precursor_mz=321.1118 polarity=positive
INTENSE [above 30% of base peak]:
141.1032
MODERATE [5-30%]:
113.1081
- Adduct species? [M+H]+
- Based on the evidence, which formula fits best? C15H17ClN4O2
- Report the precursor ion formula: C15H18ClN4O2+
- Annotated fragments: 141.1032 C7H13N2O+, 113.1081 C6H13N2+
- Annotation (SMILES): CN1CCC(N(C)Cc2noc(-c3cccc(Cl)c3)n2)C1=O
- MS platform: Bruker timsTOF Pro 2
- Energy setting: 20 eV
- Collision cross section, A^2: 173.0
